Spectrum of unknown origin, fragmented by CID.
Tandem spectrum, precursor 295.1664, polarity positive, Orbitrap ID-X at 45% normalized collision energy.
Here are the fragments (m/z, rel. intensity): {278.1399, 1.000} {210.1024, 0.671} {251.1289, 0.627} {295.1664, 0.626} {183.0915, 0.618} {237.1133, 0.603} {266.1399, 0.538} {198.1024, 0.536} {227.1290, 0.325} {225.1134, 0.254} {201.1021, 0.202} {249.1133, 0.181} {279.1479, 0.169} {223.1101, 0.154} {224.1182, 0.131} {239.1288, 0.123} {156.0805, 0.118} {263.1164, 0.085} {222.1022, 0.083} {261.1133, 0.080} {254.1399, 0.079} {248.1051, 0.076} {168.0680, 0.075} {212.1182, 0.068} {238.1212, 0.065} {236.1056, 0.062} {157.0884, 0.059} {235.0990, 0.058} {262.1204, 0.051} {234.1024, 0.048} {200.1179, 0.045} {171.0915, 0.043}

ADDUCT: [M+H]+
NEUTRAL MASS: 294.1593
PRECURSOR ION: C16H19N6+
FRAGMENTS: 278.1399 C16H16N5+; 266.1399 C15H16N5+; 183.0915 C12H11N2+
NEUTRAL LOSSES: H3N (ammonia) to 278.1399
FORMULA: C16H18N6
SMILES: n1c(-c2ccc(CN)c(C)c2)ccnc1Nc1cnn(C)c1
